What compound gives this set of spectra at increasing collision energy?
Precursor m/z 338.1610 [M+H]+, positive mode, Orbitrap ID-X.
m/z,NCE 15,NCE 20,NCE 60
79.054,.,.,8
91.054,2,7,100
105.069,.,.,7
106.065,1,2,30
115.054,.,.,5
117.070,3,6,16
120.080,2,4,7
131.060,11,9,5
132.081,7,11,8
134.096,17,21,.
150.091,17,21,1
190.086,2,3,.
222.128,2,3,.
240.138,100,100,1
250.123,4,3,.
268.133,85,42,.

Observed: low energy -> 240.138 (C16H18NO+) base peak; high energy -> 91.054 (C7H7+) base peak.
- Formula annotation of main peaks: 268.133 C17H18NO2+; 240.138 C16H18NO+; 150.091 C9H12NO+; 134.096 C9H12N+; 132.081 C9H10N+; 117.070 C9H9+; 106.065 C7H8N+; 91.054 C7H7+
- Best-fit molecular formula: C18H19N5O2
- Suggested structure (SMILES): O=C(NC(CO)Cc1ccccc1)C(c1ccccc1)n1cnnn1
